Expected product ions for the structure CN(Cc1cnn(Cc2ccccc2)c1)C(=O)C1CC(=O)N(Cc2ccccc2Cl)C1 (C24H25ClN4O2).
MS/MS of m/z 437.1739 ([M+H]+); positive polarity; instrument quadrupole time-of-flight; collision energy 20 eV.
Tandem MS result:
m/z (Th)	171.0925	279.0900	437.1748	125.0158	91.0541	284.1397
rel_int	100	29	24	5	3	3
label	C11H11N2+	C14H16ClN2O2+	C24H26ClN4O2+	C7H6Cl+	C7H7+	C16H18N3O2+
CCS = 194.4
